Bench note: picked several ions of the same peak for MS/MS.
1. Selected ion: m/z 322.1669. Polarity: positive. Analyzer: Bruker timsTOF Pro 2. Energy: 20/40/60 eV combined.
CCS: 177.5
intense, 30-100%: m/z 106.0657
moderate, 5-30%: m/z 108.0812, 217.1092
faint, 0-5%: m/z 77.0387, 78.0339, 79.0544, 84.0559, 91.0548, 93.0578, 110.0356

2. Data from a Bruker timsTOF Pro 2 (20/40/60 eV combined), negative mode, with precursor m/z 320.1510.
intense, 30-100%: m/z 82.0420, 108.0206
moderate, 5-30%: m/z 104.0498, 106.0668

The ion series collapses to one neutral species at 321.1596 from 322.1669 as [M+H]+, 321.1583 from 320.1510 as [M-H]-.
What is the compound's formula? C18H19N5O
Determine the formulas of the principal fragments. from the [M+H]+ precursor, 217.1092 C11H13N4O+, 108.0812 C7H10N+, 106.0657 C7H8N+, 77.0387 C6H5+
Elucidated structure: c1cnccc1CCn1ccc(NC(=O)Nc2ccc(C)cc2)n1
